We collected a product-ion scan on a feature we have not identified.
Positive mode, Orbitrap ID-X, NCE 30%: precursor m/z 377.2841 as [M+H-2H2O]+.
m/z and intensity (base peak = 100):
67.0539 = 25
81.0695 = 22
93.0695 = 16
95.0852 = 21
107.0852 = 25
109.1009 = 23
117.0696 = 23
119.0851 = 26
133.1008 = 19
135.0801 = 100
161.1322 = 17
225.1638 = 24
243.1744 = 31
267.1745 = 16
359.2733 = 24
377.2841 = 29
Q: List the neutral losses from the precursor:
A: H2O (water) to 359.2733
Q: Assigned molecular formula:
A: C27H40O3
Q: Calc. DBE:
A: 8
Q: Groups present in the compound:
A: alcohol
Q: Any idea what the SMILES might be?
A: C1CCC2(C3CC4=C(CC(O)CC4O)C32)C2CCC(C(C)C=CC(O)C3CC3)C12C
Q: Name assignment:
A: suprasterol of calcipotriol
